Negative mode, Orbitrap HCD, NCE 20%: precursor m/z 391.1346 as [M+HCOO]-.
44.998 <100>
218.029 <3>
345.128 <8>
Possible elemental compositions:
C15H23FN2O4S (+0.4 ppm), C12H28Cl2N4OS (+0.9 ppm), C9H23ClN6O6 (-1.0 ppm); 40 CHNOPSFCl formulas within 5 ppm
Formula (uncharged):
C15H23FN2O4S
Losses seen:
CH2O2 (formic acid from the adduct) to 345.128
What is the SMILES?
CCOC1CCCN(S(=O)(=O)c2cc(F)ccc2NCCO)C1
